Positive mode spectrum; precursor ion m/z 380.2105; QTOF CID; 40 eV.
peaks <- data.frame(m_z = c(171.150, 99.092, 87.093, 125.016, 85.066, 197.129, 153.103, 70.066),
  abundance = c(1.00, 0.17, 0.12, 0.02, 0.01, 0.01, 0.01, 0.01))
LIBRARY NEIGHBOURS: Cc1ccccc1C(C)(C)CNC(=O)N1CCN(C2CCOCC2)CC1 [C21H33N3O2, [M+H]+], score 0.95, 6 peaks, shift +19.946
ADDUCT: [M+H]+
FORMULA: C20H30ClN3O2
PRECURSOR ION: C20H31ClN3O2+
DIAGNOSTIC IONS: 125.016 = chlorobenzyl
RDBE: 7
GROUPS: tertiary amine; urea; benzene ring; piperazine; aryl chloride
SMILES: CC(C)(CNC(=O)N1CCN(C2CCOCC2)CC1)c1ccc(Cl)cc1
